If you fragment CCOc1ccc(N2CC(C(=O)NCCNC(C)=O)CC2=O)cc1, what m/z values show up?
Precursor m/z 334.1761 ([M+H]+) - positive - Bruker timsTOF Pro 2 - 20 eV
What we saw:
#Ion m/z	relative abundance	assignment
85.0763	0.05	C4H9N2+
86.0602	0.12	C4H8NO+
125.0714	0.02	C6H9N2O+
126.0549	0.03	C6H8NO2+
143.0824	0.11	C6H11N2O2+
150.0922	1.00	C9H12NO+
185.0927	0.35	C8H13N2O3+
275.1392	0.06	C15H19N2O3+
292.1657	0.29	C15H22N3O3+
334.1766	0.78	C17H24N3O4+
